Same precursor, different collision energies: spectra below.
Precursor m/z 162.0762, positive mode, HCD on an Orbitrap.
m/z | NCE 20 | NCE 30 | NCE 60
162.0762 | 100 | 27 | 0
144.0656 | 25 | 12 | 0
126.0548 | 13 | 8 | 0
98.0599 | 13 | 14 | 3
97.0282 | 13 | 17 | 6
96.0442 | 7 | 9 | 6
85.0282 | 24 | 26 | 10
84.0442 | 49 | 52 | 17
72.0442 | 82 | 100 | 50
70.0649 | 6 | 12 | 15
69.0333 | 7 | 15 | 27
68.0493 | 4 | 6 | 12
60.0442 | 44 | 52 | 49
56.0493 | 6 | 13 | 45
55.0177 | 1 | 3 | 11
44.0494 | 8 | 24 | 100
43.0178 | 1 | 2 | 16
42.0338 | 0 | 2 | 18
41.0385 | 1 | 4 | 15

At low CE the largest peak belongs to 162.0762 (C6H12NO4+); by high CE, 44.0494 (C2H6N+) is largest.
What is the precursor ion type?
[M+H-H2O]+
Which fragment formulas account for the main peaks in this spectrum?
144.0656 C6H10NO3+; 126.0548 C6H8NO2+; 98.0599 C5H8NO+; 97.0282 C5H5O2+; 85.0282 C4H5O2+; 84.0442 C4H6NO+; 72.0442 C3H6NO+; 69.0333 C4H5O+
What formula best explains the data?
C6H13NO5
NP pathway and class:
Carbohydrates / Aminosugars and aminoglycosides
Translate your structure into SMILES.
NC(C=O)C(O)C(O)C(O)CO
Organisms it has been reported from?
Escherichia coli
